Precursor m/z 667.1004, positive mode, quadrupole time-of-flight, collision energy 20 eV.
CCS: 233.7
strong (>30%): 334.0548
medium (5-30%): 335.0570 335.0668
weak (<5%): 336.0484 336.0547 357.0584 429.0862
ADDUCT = [2M+H]+
FORMULA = C13H13F2NO5S
PRECURSOR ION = C26H27F4N2O10S2+
RDBE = 7
